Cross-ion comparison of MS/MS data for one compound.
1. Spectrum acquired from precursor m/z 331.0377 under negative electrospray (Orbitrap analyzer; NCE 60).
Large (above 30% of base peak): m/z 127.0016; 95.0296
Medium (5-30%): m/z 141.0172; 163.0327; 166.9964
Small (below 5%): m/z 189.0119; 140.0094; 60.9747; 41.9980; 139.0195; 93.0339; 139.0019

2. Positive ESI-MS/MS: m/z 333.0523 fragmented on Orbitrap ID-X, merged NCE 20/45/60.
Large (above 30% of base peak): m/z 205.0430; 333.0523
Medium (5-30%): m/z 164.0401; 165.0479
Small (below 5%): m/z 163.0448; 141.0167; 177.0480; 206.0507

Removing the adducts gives 332.0450 from 331.0377 as [M-H]-, 332.0450 from 333.0523 as [M+H]+.
Formula	C16H13FN2OS2
Fragments	from the [M-H]- precursor, 189.0119 C9H5N2OS-; 95.0296 C6H4F-
Smiles	Cc1nc2cc(NC(=O)CSc3ccc(F)cc3)ccc2s1
